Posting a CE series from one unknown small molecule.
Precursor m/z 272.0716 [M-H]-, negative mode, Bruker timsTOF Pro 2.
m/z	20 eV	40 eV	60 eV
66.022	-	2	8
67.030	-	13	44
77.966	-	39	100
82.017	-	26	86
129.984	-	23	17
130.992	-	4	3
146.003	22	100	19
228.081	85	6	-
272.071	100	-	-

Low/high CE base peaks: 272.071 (C10H14N3O4S-) / 77.966 (NO2S-).
fragments: 228.081 C9H14N3O2S-; 146.003 C3H4N3O2S-; 129.984 C3H2N2O2S-; 77.966 NO2S-; 67.030 C3H3N2-
formula: C10H15N3O4S
smiles: CCC1(C(=O)O)CCN(S(=O)(=O)c2cnc[nH]2)C1
name: 3-ethyl-1-(1H-imidazole-4-sulfonyl)pyrrolidine-3-carboxylic acid
